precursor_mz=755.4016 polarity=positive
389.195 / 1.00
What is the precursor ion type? [2M+Na]+. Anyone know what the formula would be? C21H26N4O2. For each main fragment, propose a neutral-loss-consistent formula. 389.195 C21H26N4NaO2+. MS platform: Bruker timsTOF Pro 2. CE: 40 eV. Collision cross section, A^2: 281.6.
